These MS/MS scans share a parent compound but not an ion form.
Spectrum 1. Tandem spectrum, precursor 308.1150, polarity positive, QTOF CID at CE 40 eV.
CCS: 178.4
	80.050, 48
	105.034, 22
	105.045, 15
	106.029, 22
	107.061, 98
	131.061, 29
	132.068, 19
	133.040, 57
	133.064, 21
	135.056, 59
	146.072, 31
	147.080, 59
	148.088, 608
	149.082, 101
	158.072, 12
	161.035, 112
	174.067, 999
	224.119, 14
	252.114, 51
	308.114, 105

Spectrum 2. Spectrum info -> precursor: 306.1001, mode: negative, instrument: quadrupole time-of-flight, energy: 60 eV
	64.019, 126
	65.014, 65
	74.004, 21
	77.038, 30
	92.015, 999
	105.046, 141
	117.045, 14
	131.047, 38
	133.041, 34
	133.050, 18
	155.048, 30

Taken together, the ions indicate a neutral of 307.1077 from 308.1150 as [M+H]+; 307.1074 from 306.1001 as [M-H]-.
Question: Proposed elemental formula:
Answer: C16H13N5O2
Question: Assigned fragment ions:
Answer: from the [M-H]- precursor, 133.041 C7H5N2O-; 131.047 C7H5N3-; 105.046 C6H5N2-; 65.014 C3HN2-
Question: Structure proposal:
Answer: Cn1cnc2ccc(NC(=O)c3cc(-c4ccco4)[nH]n3)cc21
